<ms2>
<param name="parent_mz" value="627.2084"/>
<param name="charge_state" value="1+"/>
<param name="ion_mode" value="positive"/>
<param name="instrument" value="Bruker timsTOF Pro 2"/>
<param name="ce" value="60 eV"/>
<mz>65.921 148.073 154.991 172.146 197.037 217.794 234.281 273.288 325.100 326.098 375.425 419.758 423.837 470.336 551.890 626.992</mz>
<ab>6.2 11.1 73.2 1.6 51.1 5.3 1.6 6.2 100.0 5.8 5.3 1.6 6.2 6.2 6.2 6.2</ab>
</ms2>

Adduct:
[2M+Na]+
Which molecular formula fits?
C16H18N2O2S
Parent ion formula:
C32H36N4NaO4S2+
Fragment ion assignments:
148.073 C7H11NNaO+
Note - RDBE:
9
Write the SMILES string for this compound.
CC1(C)CC(NC(=O)c2csc(-c3ccccc3)n2)CO1
